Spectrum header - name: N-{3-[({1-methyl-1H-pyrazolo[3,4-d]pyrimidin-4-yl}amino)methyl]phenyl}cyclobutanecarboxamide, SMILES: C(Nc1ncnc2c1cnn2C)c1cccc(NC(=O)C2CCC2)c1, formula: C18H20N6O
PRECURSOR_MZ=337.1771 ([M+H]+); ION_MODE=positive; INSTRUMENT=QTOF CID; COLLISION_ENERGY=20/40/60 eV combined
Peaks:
strong (>30%): 337.178 [C18H21N6O+] 188.108 [C12H14NO+]
medium (5-30%): 160.077 [C10H10NO+] 106.066 [C7H8N+]
weak (<5%): 146.061 [C9H8NO+] 145.096 142.067 [C10H8N+] 132.082 [C9H10N+] 130.072 117.070 117.058 [C8H7N+] 115.055 105.071 91.055 [C7H7+] 79.055 [C6H7+] 77.039 [C6H5+]
Collision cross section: 182.7
